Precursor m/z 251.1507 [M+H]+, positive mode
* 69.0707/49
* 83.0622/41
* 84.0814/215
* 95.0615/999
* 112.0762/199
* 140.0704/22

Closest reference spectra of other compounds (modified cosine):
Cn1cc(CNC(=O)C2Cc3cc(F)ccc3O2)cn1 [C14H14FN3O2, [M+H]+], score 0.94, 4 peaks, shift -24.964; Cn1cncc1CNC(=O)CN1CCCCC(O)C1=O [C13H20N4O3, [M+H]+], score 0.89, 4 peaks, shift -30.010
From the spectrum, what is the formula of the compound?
C12H18N4O2
Looking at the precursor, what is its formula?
C12H19N4O2+
Fragment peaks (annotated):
112.0762 C6H10NO+; 95.0615 C5H7N2+; 84.0814 C5H10N+; 83.0622 C4H7N2+; 69.0707 C5H9+
Compound:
3-methyl-N-[(3-methyl-1H-pyrazol-4-yl)methyl]-2-oxopiperidine-3-carboxamide
Structure, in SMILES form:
Cc1n[nH]cc1CNC(=O)C1(C)CCCNC1=O
Instrument:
Bruker timsTOF Pro 2
Energy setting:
40 eV
Collision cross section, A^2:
159.5
